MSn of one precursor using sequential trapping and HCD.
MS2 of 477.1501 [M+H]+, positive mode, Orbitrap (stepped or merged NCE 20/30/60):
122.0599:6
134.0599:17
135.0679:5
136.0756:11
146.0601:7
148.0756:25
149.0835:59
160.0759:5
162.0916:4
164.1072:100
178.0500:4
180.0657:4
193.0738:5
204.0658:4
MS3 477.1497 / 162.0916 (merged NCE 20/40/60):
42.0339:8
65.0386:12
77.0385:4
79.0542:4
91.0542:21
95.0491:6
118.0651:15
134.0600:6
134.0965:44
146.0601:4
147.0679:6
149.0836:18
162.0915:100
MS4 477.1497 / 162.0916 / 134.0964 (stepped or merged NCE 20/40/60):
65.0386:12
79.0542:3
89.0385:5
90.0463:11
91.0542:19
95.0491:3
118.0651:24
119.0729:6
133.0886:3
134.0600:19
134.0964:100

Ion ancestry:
C22H25N2O10+, minus C12H13NO9 gives C10H12NO+, minus CO gives C9H12N+
1. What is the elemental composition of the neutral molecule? C22H24N2O10
2. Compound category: Organic acids and derivatives > Carboxylic acids and derivatives > Tetracarboxylic acids and derivatives
3. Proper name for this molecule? BAPTA
4. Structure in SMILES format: O=C(O)CN(CC(=O)O)c1ccccc1OCCOc1ccccc1N(CC(=O)O)CC(=O)O
